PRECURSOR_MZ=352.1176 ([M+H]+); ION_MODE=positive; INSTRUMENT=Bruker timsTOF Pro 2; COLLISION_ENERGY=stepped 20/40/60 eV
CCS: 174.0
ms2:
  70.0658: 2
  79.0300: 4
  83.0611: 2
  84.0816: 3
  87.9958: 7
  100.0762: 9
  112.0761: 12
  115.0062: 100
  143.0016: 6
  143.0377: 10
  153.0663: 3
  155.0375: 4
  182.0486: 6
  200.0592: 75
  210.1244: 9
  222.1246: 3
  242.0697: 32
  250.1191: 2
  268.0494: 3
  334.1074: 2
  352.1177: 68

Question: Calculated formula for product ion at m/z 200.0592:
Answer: C8H11ClN3O+
Question: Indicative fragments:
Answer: 100.0762 = methylene-morpholinium
Question: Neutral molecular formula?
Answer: C15H18ClN5O3
Question: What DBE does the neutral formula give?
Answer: 9
Question: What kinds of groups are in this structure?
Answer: amide, morpholine, pyrazole, aryl chloride
Question: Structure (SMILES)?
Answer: CC1CN(C(=O)Cn2cc(Cl)cn2)CC(c2nc(C3CC3)no2)O1
